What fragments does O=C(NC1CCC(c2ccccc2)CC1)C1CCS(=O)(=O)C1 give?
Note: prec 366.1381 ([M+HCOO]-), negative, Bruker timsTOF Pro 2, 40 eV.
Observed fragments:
strong (>30%): 90.985 [C2H3O2S-] 256.170 [C17H22NO-] 320.132 [C17H22NO3S-]
medium (5-30%): 63.962 [O2S-] 64.970 [HO2S-] 254.154 [C17H20NO-] 272.111
weak (<5%): 119.017 [C4H7O2S-] 228.140 [C15H18NO-] 284.110
Ion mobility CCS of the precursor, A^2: 187.9
